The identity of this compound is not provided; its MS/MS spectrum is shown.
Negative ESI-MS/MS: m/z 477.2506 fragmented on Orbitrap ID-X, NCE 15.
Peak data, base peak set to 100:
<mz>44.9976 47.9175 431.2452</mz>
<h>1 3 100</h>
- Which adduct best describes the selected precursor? [M+HCOO]-
- Neutral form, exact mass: 432.2525
- Which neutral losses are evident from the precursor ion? CH2O2 (formic acid from the adduct) to 431.2452
- Elemental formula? C26H32N4O2
- How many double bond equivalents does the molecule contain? 13
- Contained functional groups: amide; tertiary amine; benzene ring; indole; piperidine
- What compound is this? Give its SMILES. Cc1cc(C)cc(NC(=O)CN2CCC(C(=O)NCCc3c[nH]c4ccccc34)CC2)c1
